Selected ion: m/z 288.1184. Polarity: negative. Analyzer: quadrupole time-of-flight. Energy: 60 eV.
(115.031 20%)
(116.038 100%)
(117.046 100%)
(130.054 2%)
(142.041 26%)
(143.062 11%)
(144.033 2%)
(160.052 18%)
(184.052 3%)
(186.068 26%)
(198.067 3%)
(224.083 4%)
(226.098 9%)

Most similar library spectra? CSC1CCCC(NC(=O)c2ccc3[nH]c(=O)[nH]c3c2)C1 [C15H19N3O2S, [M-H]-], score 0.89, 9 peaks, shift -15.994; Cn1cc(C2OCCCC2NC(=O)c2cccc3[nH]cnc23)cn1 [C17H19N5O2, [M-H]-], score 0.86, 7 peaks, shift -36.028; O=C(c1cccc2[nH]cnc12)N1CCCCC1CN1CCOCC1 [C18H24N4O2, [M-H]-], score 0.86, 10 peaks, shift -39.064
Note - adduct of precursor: [M-H]-
Formula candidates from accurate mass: C15H19N3OS (+2.7 ppm), C13H24NO2PS (-3.0 ppm), C13H21FNO3P (+4.7 ppm), C12H17F2N3O3 (+6.5 ppm), C9H19ClF3N5 (-8.4 ppm); 27 CHNOPSFCl formulas within 10 ppm
What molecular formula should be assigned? C15H19N3OS
Which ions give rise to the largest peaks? 186.068 C10H8N3O-; 142.041 C8H4N3-; 117.046 C7H5N2-; 116.038 C7H4N2-; 115.031 C7H3N2-
RDB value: 8
Proposed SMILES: C1CC(SCC)CC1NC(=O)c1ccc2[nH]cnc2c1
